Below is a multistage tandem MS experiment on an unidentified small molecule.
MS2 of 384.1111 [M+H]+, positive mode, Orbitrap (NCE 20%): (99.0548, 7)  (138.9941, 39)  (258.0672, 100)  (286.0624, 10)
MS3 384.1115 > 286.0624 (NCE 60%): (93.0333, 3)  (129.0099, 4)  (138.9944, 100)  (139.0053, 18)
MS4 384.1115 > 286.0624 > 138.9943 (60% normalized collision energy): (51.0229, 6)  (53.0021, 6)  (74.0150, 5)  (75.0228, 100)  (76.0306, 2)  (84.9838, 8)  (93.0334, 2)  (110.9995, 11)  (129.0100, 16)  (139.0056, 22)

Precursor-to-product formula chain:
C20H19ClN3O3+ -(C4H6N2O)-> C16H13ClNO2+ -(C9H9NO)-> C7H4ClO+
FORMULA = C20H18ClN3O3
SMILES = Cc1cc(NC(=O)C(Cc2ccccc2)NC(=O)c2ccccc2Cl)no1
